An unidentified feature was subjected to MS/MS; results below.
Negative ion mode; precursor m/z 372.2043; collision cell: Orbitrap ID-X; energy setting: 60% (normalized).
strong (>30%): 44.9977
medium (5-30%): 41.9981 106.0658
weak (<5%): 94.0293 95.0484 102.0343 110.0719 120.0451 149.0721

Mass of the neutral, [M+HCOO]- basis: 372.2043 - 44.9982 = 327.2061 Da
Q: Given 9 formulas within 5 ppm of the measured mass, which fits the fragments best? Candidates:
C18H25N5O +0.6 ppm, 100%
C18H33NS2 +2.0 ppm, 94%
C15H26FN5O2 -2.9 ppm, 100%
C16H30N3O2P -4.5 ppm, 100%
Coverage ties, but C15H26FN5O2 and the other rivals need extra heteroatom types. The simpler C18H25N5O is right (+0.6 ppm; RDBE 9).
Product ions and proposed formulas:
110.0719 C5H8N3-, loss of C14H18N2O3
106.0658 C7H8N-, loss of C12H18N4O3
41.9981 CNO-, loss of C18H26N4O2; cyanate
These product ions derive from CCc1cncc(C(=O)NC2CCCN(c3cc(C)nn3C)C2)c1, molecular formula C18H25N5O.
